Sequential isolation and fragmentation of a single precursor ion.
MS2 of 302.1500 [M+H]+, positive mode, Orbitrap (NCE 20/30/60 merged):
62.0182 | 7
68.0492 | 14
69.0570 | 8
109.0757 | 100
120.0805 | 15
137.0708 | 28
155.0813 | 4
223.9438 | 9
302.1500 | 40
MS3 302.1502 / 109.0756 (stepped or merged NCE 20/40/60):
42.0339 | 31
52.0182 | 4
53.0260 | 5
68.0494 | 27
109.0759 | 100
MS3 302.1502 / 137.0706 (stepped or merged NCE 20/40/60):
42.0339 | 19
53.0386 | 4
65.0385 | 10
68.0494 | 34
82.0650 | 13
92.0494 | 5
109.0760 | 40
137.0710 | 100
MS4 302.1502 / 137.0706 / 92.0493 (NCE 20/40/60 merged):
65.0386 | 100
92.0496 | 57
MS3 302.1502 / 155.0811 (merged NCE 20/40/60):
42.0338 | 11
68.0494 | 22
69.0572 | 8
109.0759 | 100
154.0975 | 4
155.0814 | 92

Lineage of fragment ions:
C16H20N3O3+, minus C10H11NO3 gives C6H9N2+
C16H20N3O3+, minus C9H11NO2 gives C7H9N2O+, minus CH3NO gives C6H6N+
Formula	C16H19N3O3
Smiles	Cc1n[nH]c(C)c1CC(=O)NC(Cc1ccccc1)C(=O)O
